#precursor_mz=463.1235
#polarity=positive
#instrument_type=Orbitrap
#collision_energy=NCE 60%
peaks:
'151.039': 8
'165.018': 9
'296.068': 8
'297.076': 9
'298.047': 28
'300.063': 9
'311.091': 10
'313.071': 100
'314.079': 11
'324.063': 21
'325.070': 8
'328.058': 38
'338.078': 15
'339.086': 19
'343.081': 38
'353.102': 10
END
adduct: [M+H]+
formula: C22H22O11
fragments: 343.081 C18H15O7+; 328.058 C17H12O7+; 313.071 C17H13O6+
class: Flavonoids
name: Isoscoparin
smiles: COc1cc(-c2cc(=O)c3c(O)c(C4OC(CO)C(O)C(O)C4O)c(O)cc3o2)ccc1O
